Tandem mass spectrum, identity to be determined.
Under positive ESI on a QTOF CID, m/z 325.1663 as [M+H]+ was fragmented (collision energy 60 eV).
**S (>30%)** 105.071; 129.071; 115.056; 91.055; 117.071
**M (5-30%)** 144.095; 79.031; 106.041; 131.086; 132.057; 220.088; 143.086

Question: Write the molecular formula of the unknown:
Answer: C18H20N4O2
Question: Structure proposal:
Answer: Cc1ccccc1C1CC(C)N(C(=O)c2nccnc2C(N)=O)C1
